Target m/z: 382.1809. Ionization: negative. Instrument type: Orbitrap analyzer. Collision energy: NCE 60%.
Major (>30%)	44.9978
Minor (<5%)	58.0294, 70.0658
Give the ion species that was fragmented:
[M+HCOO]-
Neutral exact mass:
337.1824
Formulas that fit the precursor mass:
C17H27N3O2S (+0.9 ppm), C15H29FNO4P (+2.6 ppm), C14H25F2N3O4 (+4.1 ppm); 15 CHNOPSFCl formulas within 5 ppm
Formula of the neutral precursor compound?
C17H27N3O2S
Major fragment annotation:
70.0658 C4H8N-; 58.0294 C2H4NO-
Output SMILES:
CC(=O)N1CCCN(C(=O)NC(CC(C)C)c2cccs2)CC1
